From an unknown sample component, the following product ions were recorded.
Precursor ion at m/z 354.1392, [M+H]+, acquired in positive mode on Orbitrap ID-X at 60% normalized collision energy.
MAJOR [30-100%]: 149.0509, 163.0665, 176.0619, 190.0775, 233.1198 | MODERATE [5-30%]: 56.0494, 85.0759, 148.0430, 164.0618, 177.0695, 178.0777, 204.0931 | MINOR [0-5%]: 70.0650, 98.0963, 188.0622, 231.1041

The [M+H]+ assignment implies a neutral mass of 354.1392 - 1.0073 = 353.1319 Da.
Candidates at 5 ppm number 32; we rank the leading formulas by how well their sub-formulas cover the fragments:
C15H20FN5O2S -0.7 ppm, 100%
C13H14F3N9 -1.4 ppm, 100%
C23H16FN3 -2.6 ppm, 100%
Tied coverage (C15H20FN5O2S / C13H14F3N9). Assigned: C15H20FN5O2S | -0.7 ppm | RDBE 8
Fragment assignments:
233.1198 C12H14FN4+, loss of C3H7NO2S
190.0775 C10H9FN3+, loss of C5H12N2O2S
176.0619 C9H7FN3+, loss of C6H14N2O2S
149.0509 C8H6FN2+, loss of C7H15N3O2S
85.0759 C4H9N2+, loss of C11H12FN3O2S
Pieces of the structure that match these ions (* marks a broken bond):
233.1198 *N1CCN(c2ncnc3c(F)cccc23)CC1
149.0509 *c1ncnc2c(F)cccc12
85.0759 *N1CCN(*)CC1
In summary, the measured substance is CC(C)NS(=O)(=O)N1CCN(c2ncnc3c(F)cccc23)CC1, of composition C15H20FN5O2S.
